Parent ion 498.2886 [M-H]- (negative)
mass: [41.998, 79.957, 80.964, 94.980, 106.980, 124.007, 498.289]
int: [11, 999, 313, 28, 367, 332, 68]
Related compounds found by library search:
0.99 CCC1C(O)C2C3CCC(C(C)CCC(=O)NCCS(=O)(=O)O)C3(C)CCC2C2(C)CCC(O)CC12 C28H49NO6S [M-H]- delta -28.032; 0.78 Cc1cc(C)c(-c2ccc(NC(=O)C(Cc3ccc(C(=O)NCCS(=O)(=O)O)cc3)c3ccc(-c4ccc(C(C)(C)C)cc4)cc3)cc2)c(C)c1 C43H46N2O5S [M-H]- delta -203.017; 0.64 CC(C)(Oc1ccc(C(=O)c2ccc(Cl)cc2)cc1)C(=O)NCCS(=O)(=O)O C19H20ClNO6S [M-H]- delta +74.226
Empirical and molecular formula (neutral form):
C26H45NO6S
Fragment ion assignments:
124.007 C2H6NO3S-, 106.980 C2H3O3S-, 80.964 HO3S-, 79.957 O3S-
Can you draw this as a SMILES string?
CC(CCC(=O)NCCS(=O)(=O)O)C1CCC2C3C(O)CC4CC(O)CCC4(C)C3CCC12C
Instrument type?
Orbitrap ID-X
Energy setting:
NCE 75
